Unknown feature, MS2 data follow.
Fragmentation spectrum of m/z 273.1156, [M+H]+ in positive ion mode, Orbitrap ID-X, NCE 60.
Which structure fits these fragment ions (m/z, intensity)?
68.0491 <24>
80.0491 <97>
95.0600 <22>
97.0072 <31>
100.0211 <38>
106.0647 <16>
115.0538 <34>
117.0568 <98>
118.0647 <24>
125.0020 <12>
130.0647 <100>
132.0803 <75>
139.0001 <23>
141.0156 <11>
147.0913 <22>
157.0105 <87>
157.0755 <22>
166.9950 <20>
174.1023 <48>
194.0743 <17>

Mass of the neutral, [M+H]+ basis: 273.1156 - 1.0073 = 272.1083 Da
Accurate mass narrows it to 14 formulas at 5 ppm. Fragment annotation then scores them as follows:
C16H17ClN2 +1.1 ppm, 70%
C14H13FN4O +3.6 ppm, 76%
C14H16N4S -4.6 ppm, 92%
A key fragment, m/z 194.0743, matches C9H12N3S+ derived from C14H16N4S and has no counterpart in C14H13FN4O.
Highest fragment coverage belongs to C14H16N4S, which deviates by -4.6 ppm and has RDBE 9.
Top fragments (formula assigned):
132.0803 C9H10N+, loss of C5H7N3S
130.0647 C9H8N+, loss of C5H9N3S
118.0647 C8H8N+, loss of C6H9N3S
117.0568 C8H7N+, loss of C6H10N3S
115.0538 C9H7+, loss of C5H10N4S
80.0491 C5H6N+, loss of C9H11N3S
68.0491 C4H6N+, loss of C10H11N3S
Fragment-to-structure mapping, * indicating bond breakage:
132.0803 *CCCC(*)c1cccnc1
130.0647 *CCCC(*)c1cccnc1
118.0647 *CCC(*)c1cccnc1
117.0568 *CCC(*)c1cccnc1
Candidate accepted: c1cncc(C2CCCN2c2nc(C3CC3)ns2)c1, C14H16N4S.
